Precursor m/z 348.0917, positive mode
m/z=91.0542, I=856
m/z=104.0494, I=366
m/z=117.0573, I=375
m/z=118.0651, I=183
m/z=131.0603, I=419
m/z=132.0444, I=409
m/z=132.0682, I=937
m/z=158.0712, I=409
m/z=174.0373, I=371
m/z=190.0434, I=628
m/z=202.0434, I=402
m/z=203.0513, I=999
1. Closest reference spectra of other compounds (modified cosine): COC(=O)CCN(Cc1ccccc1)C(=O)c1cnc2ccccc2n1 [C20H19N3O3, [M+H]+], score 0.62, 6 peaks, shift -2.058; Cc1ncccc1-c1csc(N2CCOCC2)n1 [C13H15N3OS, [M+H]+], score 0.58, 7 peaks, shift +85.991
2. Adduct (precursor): [M+H]+
3. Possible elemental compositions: C19H19Cl2NO (+0.2 ppm), C18H13N5OS (+1.0 ppm), C15H14FN5O2S (-2.3 ppm), C16H15FN3O3P (+2.6 ppm); 41 CHNOPSFCl formulas within 5 ppm
4. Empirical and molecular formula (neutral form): C18H13N5OS
5. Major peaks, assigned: 132.0444 C8H6NO+, 104.0494 C7H6N+, 91.0542 C7H7+
6. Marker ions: 91.0542 = benzyl/tropylium
7. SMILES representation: c1cccc2c(Cc3nn4c(Cc5ccccc5)nnc4s3)noc12
8. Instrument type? Orbitrap ID-X
9. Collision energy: 60% (normalized)
